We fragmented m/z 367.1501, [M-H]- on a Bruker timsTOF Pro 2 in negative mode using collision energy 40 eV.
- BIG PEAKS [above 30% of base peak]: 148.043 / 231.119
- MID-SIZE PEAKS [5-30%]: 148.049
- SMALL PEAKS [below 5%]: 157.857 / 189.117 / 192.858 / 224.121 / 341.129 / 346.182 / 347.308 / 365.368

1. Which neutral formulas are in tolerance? C18H25FN2O3S (+1.0 ppm), C26H24S (-6.8 ppm), C12H23F2N6O3P (+9.9 ppm); 82 CHNOPSFCl formulas within 10 ppm
2. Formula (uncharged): C18H25FN2O3S
3. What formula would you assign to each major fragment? 148.043 C5H10NO2S-
4. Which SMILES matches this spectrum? O=C(Cc1ccc(F)cc1)N1CCCC(S(=O)(=O)NC2CCCC2)C1
5. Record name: N-cyclopentyl-1-[2-(4-fluorophenyl)acetyl]piperidine-3-sulfonamide
